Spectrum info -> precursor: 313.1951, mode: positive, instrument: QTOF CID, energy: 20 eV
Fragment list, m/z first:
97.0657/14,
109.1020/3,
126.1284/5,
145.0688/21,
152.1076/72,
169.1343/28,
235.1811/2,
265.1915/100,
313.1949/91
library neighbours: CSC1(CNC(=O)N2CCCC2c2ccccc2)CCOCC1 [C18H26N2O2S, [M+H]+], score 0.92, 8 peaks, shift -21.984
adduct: [M+H]+
candidate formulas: C16H28N2O2S (+2.2 ppm), C18H26F2O2 (-7.2 ppm), C11H26F2N6S (-9.4 ppm); 23 CHNOPSFCl formulas within 10 ppm
formula: C16H28N2O2S
neutral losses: CH4S (methanethiol) to 265.1915
smiles: CSC1(CNC(=O)N2CCC3CCCCC32)CCOCC1
